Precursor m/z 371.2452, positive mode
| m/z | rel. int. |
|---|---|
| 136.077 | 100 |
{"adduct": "[M+H]+", "neutral_mass": "370.2369", "candidate_formulas": "C21H30N4O2 (+2.8 ppm), C16H31ClN8 (+5.1 ppm), C16H28F2N8 (-7.0 ppm); 34 CHNOPSFCl formulas within 10 ppm", "formula": "C21H30N4O2", "fragments": "136.077 C8H10NO+", "smiles": "N(C(=O)c1cc(C)n(C)c1C)C1CCCN(C(=O)c2cc(C)n(C)c2C)C1", "instrument": "Bruker timsTOF Pro 2", "collision_energy": "40 eV", "ccs": "197.4"}
